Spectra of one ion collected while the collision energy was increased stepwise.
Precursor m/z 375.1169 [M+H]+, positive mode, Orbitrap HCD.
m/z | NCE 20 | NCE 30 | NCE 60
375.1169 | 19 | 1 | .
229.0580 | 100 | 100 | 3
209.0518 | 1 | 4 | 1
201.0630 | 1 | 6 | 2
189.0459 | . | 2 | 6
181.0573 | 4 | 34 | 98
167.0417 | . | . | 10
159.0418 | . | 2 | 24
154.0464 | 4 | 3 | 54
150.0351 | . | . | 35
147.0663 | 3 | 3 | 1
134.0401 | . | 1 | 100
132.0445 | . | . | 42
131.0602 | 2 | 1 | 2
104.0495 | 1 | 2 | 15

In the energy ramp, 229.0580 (C10H8F3N2O+) starts as the base peak and 134.0401 (C8H5FN+) ends as it.
Provide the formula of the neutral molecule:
C17H13F3N6O
Substance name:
2-(5-phenyl-2H-tetraazol-2-yl)-N'-[2-(trifluoromethyl)benzylidene]acetohydrazide
Canonical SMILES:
O=C(Cn1nnc(-c2ccccc2)n1)NN=Cc1ccccc1C(F)(F)F
